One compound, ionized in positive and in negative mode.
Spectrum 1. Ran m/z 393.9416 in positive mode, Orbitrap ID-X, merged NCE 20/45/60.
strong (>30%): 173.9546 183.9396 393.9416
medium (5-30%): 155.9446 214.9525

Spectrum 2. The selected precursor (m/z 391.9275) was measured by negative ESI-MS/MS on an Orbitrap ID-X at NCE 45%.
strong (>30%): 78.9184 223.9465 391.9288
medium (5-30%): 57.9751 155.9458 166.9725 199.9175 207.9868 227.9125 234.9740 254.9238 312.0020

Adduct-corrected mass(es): 392.9343 from 393.9416 as [M+H]+, 392.9348 from 391.9275 as [M-H]-.
1. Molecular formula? C15H9BrClN3OS
2. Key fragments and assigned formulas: from the [M+H]+ precursor, 183.9396 C6H3BrNO+, 155.9446 C5H3BrN+
3. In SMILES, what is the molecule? O=C(Nc1nc(-c2ccc(Cl)cc2)cs1)c1cncc(Br)c1
